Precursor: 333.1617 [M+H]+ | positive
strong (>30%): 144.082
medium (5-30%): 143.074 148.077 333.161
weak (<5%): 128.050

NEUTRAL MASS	332.1536
FORMULA	C18H21FN2O3
SMILES	Cn1cc(CCC(=O)N2CCC(C(F)C(=O)O)C2)c2ccccc21
INSTRUMENT	Bruker timsTOF Pro 2
COLLISION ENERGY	stepped 20/40/60 eV
CCS	174.8
